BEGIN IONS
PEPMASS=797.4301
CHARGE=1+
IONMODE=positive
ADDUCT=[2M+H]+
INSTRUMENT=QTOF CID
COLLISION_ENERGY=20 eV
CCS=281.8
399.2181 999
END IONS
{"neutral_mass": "398.2107", "formula": "C25H26N4O", "fragments": "399.2181 C25H27N4O+"}
